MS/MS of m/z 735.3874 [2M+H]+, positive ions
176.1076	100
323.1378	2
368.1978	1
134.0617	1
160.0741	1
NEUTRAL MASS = 367.1896
FORMULA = C21H25N3O3
PRECURSOR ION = C42H51N6O6+
SMILES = CCC1CN(CC(=O)Nc2cccc(C(=O)N(C)C)c2)c2ccccc2O1
INSTRUMENT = Bruker timsTOF Pro 2
COLLISION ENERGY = 60 eV
CCS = 267.6
